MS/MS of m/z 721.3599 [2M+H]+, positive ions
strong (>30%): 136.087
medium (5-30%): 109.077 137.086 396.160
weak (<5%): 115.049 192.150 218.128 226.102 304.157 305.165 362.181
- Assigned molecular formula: C19H22F2N4O
- Which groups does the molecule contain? amide, secondary amine, benzene ring, piperidine, pyrazole, aryl fluoride
- Name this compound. 4-(2,4-difluorophenyl)-1-{1-methyl-1H,4H,5H,6H,7H-pyrazolo[4,3-c]pyridine-4-carbonyl}piperidine
- Structure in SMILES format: Cn1ncc2c1CCNC2C(=O)N1CCC(c2ccc(F)cc2F)CC1
- Instrument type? Bruker timsTOF Pro 2
- CE: 60 eV
- Collision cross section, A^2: 266.5
